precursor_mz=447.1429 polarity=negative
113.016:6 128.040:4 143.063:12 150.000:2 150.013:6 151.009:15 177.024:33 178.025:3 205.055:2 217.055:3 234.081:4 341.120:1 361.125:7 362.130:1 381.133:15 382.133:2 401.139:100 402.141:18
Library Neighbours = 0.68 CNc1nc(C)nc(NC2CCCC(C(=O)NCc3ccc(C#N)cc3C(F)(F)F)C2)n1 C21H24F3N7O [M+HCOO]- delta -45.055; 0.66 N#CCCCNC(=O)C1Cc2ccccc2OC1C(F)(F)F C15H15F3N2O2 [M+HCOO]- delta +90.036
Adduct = [M+HCOO]-
Formula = C16H21F3N6OS
Fragments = 401.139 C16H20F3N6OS-; 361.125 C16H18FN6OS-; 143.063 C6H8FN2O-
Groups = amide, tertiary amine, thiazole, pyrimidine, trifluoromethyl
Smiles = FC(F)(F)CN(C)C(C)C(=O)NCC1CC(Nc2ncnc3scnc23)C1
Instrument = Bruker timsTOF Pro 2
Collision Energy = 20/40/60 eV combined
Ccs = 205.9
